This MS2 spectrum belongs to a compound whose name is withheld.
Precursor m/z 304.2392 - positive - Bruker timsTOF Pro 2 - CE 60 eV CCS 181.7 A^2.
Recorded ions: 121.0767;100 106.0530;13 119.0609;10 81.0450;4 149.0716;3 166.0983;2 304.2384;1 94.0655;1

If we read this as [M+H]+, the neutral should be 304.2392 - 1.0073 = 303.2319 Da.
Only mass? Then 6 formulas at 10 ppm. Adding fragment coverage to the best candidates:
C15H30FN3O2 -0.9 ppm, 0%
C16H34NO2P -2.6 ppm, 0%
C18H29N3O +2.8 ppm, 100%
C11H26FN9 +7.9 ppm, 14%
Alternative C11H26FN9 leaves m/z 149.0716 unexplained; C18H29N3O annotates it as C8H9N2O+.
Consensus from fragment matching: C18H29N3O (+2.8 ppm error, RDBE 6).
Key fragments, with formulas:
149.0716 C8H9N2O+, loss of C10H21N
121.0767 C7H9N2+, loss of C11H21NO
119.0609 C7H7N2+, loss of C11H23NO
106.0530 C6H6N2+, loss of C12H24NO
81.0450 C4H5N2+, loss of C14H25NO
Likely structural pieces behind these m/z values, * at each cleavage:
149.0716 *C(=O)C1CCn2ccnc2C1
121.0767 *C1CCn2ccnc2C1
119.0609 *C1CCn2ccnc2C1
106.0530 *CCn1ccnc1C*
Structure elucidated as CC(C)(CNC(=O)C1CCn2ccnc2C1)C1CCCCC1; its formula is C18H29N3O.
